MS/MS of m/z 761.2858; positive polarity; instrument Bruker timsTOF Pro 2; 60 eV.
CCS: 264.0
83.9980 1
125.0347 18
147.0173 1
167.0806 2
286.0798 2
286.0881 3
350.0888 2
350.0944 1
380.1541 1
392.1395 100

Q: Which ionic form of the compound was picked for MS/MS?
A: [2M+Na]+
Q: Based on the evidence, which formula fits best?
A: C20H20FN3O3
Q: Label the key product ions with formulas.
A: 125.0347 C5H5N2O2+
Q: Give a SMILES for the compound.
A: CC(C)c1noc(CCC(=O)Nc2ccc(Oc3cccc(F)c3)cc2)n1
Q: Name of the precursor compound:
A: N-[4-(3-fluorophenoxy)phenyl]-3-[3-(propan-2-yl)-1,2,4-oxadiazol-5-yl]propanamide
